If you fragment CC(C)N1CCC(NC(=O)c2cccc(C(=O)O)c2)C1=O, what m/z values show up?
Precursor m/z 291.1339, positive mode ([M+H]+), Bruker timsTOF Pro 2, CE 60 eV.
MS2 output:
Abundant [>30%] at m/z 121.029 [C7H5O2+],149.026 [C11H3N+].
Less abundant [5-30%] at m/z 75.024 [C6H3+],84.045 [C4H6NO+],93.034 [C6H5O+],103.018 [C7H3O+],148.039 [C8H6NO2+].
Low abundance [<5%] at m/z 65.039 [C5H5+],74.016 [C6H2+].
Ion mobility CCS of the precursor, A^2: 170.9
